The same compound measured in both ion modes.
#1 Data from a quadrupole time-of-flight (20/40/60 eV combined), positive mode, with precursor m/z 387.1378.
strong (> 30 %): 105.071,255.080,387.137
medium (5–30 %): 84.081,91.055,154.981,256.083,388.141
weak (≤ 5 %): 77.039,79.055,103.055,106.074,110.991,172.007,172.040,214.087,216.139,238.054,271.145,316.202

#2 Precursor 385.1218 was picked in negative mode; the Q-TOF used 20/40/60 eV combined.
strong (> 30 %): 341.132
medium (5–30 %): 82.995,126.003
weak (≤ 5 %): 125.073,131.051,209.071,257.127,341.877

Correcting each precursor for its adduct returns 386.1305 from 387.1378 as [M+H]+; 386.1291 from 385.1218 as [M-H]-.
Deduce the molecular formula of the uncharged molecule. C20H22N2O4S. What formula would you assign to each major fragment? from the [M+H]+ precursor, 238.054 C11H12NO3S+; 154.981 C6H3O3S+; 105.071 C8H9+; 91.055 C7H7+; 84.081 C5H10N+. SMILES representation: O=C(O)c1ccc(C(=O)NC2CCN(C(=O)CCc3ccccc3)CC2)s1.
